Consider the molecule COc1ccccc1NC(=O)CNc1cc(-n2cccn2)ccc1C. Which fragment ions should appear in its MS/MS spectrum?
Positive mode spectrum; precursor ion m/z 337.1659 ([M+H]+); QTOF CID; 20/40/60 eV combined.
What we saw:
Big peaks [30-100%] | 186.1035
Mid-size peaks [5-30%] | 158.0842; 159.0918; 171.0798; 157.0766; 337.1665
Small peaks [0-5%] | 130.0657; 131.0712
CCS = 173.8
